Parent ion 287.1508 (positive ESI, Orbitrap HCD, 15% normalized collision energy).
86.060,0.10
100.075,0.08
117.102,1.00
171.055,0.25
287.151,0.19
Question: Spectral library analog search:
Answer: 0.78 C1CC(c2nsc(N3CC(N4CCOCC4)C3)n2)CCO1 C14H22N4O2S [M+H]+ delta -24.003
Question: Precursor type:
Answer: [M+H]+
Question: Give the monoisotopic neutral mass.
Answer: 286.1430
Question: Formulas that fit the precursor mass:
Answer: C15H18N4O2 (+1.9 ppm), C12H19FN4O3 (-2.1 ppm), C15H26OS2 (+3.6 ppm), C12H22ClF3N2 (+4.1 ppm), C14H23ClN2O2 (-4.5 ppm); 12 CHNOPSFCl formulas within 5 ppm
Question: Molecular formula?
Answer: C15H18N4O2
Question: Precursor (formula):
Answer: C15H19N4O2+
Question: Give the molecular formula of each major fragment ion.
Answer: 171.055 C10H7N2O+, 117.102 C5H13N2O+, 86.060 C4H8NO+
Question: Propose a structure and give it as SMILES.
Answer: CC(=O)NCCN(C)C(=O)c1ccccc1-c1ncc[nH]1
